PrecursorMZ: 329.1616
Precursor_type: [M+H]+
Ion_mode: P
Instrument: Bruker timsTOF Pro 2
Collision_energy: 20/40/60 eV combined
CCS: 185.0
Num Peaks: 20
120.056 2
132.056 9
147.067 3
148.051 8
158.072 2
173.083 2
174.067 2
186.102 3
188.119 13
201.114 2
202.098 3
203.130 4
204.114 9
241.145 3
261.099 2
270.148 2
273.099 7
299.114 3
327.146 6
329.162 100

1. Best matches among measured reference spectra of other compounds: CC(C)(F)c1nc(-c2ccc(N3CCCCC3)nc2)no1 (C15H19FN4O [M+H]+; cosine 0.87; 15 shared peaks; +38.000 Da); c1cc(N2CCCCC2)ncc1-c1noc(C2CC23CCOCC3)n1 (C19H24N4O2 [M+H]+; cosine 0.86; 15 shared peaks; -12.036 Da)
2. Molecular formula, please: C17H20N4O3
3. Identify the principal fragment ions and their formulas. 299.114 C15H15N4O3+; 273.099 C13H13N4O3+; 241.145 C14H17N4+; 203.130 C11H15N4+; 202.098 C11H12N3O+; 148.051 C7H6N3O+; 147.067 C7H7N4+; 132.056 C7H6N3+
4. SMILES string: COC(=O)C1CC1c1nc(-c2ccc(N3CCCCC3)nc2)no1
